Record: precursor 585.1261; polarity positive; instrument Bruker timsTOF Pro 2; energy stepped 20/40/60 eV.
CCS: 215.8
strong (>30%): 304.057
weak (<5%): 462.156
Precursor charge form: [2M+Na]+. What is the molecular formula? C11H11F4NO3.
